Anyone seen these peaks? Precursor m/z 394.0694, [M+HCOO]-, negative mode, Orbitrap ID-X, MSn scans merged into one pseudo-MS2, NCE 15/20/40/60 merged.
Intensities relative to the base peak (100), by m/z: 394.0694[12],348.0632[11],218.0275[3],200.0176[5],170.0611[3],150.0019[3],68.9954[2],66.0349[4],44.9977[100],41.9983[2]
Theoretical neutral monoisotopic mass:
349.0708
Identify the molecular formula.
C13H14F3N3O3S
Annotate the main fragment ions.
348.0632 C13H13F3N3O3S-; 200.0176 C11H6NOS-; 170.0611 C11H8NO-; 66.0349 C4H4N-
Diagnostic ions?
41.9983 = cyanate
Degree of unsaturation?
7
What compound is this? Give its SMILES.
c1cccc([S+]([O-])C(F)(F)F)c1C(=O)N1CCC(NC(N)=O)C1
